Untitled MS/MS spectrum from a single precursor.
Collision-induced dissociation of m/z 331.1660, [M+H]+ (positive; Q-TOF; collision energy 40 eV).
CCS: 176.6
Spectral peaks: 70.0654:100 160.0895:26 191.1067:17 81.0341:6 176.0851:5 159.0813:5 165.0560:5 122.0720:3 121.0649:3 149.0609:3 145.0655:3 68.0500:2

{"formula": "C18H22N2O4", "smiles": "COc1ccc(C2CCCN2C(=O)NCc2ccoc2)cc1OC", "name": "2-(3,4-dimethoxyphenyl)-N-[(furan-3-yl)methyl]pyrrolidine-1-carboxamide"}
